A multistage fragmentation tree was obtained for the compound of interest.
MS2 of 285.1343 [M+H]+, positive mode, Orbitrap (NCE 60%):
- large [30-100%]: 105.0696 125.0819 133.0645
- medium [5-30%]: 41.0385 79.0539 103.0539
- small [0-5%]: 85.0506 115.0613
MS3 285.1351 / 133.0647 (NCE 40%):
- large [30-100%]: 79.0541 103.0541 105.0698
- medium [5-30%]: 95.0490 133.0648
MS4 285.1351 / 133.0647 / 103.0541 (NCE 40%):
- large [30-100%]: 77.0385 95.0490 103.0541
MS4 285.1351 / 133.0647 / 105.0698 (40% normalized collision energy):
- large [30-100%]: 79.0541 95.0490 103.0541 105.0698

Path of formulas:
C15H17N4O2+, minus C6H8N4O gives C9H9O+, minus CH2O gives C8H7+
C15H17N4O2+, minus C6H8N4O gives C9H9O+, minus CO gives C8H9+
{"formula": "C15H16N4O2", "smiles": "O=C(Nc1nncn1C1CC1)C1CCOc2ccccc21"}
